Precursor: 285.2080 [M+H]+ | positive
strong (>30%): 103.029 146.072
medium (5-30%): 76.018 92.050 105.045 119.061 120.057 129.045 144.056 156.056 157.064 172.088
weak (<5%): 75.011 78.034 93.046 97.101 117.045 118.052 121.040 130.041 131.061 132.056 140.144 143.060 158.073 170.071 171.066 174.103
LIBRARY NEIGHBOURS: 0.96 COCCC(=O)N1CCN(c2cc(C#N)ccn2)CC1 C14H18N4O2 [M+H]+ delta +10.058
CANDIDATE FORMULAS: C14H25FN4O (-1.8 ppm), C17H24N4 (+2.2 ppm), C11H26F2N4O2 (-5.8 ppm); 7 CHNOPSFCl formulas within 10 ppm
FORMULA: C17H24N4
RDBE: 8
SMILES: N#Cc1ccnc(N2CCN(CC3CCCCC3)CC2)c1
INSTRUMENT: Bruker timsTOF Pro 2
COLLISION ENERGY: 60 eV
CCS: 178.7
